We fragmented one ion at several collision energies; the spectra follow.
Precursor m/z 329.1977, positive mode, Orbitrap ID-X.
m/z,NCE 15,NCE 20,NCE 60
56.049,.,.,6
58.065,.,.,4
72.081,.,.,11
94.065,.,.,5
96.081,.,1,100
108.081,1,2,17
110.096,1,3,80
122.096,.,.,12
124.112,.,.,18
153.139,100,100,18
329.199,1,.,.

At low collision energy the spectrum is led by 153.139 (C9H17N2+); at high energy, 96.081 (C6H10N+) takes over.
1. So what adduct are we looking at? [M+H]+
2. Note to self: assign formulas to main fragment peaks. 153.139 C9H17N2+, 124.112 C8H14N+, 122.096 C8H12N+, 110.096 C7H12N+, 108.081 C7H10N+, 96.081 C6H10N+, 72.081 C4H10N+
3. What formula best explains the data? C18H24N4O2
4. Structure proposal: C1CNCC12CCN(C(C)c1nc(-c3ccc(OC)cc3)no1)C2
